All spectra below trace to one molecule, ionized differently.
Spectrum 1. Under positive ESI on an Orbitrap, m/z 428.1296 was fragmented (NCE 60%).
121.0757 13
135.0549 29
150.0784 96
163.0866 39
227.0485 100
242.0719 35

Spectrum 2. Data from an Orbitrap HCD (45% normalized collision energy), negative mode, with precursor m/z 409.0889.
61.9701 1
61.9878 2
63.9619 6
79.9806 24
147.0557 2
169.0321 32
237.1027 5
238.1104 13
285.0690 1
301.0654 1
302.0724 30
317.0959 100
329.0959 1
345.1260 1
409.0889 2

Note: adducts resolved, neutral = 410.0958 from 428.1296 as [M+NH4]+; 410.0962 from 409.0889 as [M-H]-.
Provide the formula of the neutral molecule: C18H22N2O5S2. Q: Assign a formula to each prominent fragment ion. from the [M+NH4]+ precursor, 227.0485 C9H11N2O3S+; 163.0866 C9H11N2O+; 150.0784 C8H10N2O+; 135.0549 C7H7N2O+; 121.0757 C7H9N2+. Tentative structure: COc1ccc(N2CCCS2(=O)=O)cc1NS(=O)(=O)c1ccc(C)cc1C.
